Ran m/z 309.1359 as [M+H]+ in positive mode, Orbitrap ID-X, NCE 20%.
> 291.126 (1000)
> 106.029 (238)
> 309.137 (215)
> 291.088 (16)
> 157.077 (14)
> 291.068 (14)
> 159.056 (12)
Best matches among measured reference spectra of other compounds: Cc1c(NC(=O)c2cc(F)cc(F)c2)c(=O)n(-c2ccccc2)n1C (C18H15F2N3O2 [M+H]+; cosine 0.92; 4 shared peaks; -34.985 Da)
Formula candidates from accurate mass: C11H22Cl2N6 (+1.0 ppm), C16H21ClN2O2 (-1.7 ppm), C9H18ClFN8O (+3.3 ppm), C17H16N4O2 (+4.2 ppm), C12H22FN2O4P (-4.9 ppm); 19 CHNOPSFCl formulas within 5 ppm
From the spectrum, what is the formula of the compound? C17H16N4O2
Losses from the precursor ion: H2O (water) to 291.126
Output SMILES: c1cccc(-n2c(=O)c(NC(=O)c3cccnc3)c(C)n2C)c1
Name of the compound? nifenazone
